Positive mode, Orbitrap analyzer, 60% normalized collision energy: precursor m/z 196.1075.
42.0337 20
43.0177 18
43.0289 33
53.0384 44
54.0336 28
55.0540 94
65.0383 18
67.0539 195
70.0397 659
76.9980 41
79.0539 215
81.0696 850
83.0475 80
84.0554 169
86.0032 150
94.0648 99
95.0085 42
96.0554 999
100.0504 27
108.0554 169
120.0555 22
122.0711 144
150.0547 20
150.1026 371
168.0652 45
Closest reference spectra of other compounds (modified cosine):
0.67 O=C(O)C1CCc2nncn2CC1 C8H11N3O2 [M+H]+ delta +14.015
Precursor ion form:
[M+H]+
Which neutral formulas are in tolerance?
C9H13N3O2 (-2.8 ppm)
Molecular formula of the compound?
C9H13N3O2
Precursor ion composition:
C9H14N3O2+
Assigned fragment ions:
150.1026 C8H12N3+; 96.0554 C4H6N3+; 81.0696 C6H9+; 79.0539 C6H7+; 70.0397 C2H4N3+
NEUTRAL_LOSSES:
CH2O2 (formic acid (or H2O + CO)) to 150.1026
Does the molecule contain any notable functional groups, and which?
carboxylic acid
Structure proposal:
O=C(O)C1CCC(c2ncn[nH]2)CC1
